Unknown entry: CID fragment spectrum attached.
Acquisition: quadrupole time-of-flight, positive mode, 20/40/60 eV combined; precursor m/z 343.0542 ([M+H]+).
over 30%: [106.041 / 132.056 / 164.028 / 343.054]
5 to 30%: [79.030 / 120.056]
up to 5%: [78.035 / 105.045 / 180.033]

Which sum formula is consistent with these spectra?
C15H11ClN6S
Canonical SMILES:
Clc1ccc(-c2nnc(SCc3cn4cccnc4n3)[nH]2)cc1
